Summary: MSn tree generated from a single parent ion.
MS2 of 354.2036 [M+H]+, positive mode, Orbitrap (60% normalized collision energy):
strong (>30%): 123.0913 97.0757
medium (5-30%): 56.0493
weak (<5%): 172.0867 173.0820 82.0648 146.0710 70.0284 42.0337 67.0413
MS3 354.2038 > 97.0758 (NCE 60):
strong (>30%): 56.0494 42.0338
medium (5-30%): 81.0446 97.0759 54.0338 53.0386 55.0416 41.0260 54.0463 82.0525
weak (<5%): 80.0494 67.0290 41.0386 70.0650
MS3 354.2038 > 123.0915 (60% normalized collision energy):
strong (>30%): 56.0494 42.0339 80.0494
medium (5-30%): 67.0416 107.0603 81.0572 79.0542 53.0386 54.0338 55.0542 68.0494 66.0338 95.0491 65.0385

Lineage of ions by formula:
C18H24N7O+ -(C13H15N5O)-> C5H9N2+
C18H24N7O+ -(C11H13N5O)-> C7H11N2+
Molecular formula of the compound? C18H23N7O. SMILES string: Cc1c(C(C)NC(=O)N2CCN(c3ccc(C#N)cn3)CC2)cnn1C.
